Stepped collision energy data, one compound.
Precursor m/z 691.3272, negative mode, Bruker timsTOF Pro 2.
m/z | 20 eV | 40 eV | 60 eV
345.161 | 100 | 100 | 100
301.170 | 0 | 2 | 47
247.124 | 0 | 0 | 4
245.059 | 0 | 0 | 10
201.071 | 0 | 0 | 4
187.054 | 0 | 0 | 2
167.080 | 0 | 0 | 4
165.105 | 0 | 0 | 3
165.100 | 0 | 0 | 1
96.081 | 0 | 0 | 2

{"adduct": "[2M-H]-", "formula": "C14H26N4O4S", "smiles": "CN1CCN(S(=O)(=O)N2CCN(C(C(=O)O)C3CC3)CC2)CC1"}
